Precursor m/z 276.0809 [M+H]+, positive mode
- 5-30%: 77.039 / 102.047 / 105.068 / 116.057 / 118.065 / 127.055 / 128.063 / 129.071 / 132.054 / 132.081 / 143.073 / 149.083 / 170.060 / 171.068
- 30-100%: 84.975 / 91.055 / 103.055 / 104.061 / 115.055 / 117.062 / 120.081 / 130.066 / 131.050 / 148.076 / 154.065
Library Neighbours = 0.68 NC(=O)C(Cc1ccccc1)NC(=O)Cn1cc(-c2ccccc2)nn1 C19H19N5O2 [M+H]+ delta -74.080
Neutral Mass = 275.0728
Formula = C13H13N3O2S
Precursor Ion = C13H14N3O2S+
Fragments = 148.076 C9H10NO+, 131.050 C9H7O+, 130.066 C9H8N+, 120.081 C8H10N+, 115.055 C9H7+, 104.061 C8H8+, 103.055 C8H7+, 91.055 C7H7+
Smiles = COc1ccc2c(c1NC(=O)c1csnn1)CCC2
Name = N-(5-methoxy-2,3-dihydro-1H-inden-4-yl)-1,2,3-thiadiazole-4-carboxamide
Instrument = Bruker timsTOF Pro 2
Collision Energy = 60 eV
Ccs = 159.0
